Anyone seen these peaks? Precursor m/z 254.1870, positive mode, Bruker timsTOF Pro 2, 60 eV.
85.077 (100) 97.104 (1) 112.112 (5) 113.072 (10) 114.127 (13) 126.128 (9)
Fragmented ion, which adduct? [M+H]+. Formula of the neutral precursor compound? C13H23N3O2. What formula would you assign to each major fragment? 114.127 C7H16N+, 113.072 C5H9N2O+, 85.077 C4H9N2+. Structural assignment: CCC1CCN(C(=O)CN2CCNC(=O)C2)CC1.
